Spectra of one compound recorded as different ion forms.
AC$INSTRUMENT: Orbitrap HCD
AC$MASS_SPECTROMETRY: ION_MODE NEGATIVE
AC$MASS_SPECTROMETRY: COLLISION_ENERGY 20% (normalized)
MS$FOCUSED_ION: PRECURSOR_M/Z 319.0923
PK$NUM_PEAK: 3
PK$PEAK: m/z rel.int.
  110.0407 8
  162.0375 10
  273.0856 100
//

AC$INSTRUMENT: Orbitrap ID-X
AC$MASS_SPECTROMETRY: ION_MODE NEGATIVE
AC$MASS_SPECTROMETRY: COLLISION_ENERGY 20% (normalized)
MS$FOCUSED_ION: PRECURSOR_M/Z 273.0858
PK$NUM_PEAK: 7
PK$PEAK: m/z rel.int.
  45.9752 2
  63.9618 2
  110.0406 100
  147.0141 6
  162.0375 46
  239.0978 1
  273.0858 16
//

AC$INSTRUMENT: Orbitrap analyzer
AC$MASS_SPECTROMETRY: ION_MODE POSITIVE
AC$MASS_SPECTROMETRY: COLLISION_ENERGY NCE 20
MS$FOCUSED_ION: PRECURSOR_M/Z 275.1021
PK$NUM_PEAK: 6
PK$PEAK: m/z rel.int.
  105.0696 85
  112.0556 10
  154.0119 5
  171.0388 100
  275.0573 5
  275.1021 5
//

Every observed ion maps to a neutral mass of 274.0941 from 319.0923 as [M+HCOO]-; 274.0931 from 273.0858 as [M-H]-; 274.0948 from 275.1021 as [M+H]+.
{"formula": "C15H15FN2S", "fragments": "from the [M+HCOO]- precursor, 273.0856 C15H14FN2S-, 162.0375 C9H8NS-, 110.0407 C6H5FN-", "smiles": "CC(NC(=S)Nc1ccc(F)cc1)c1ccccc1"}
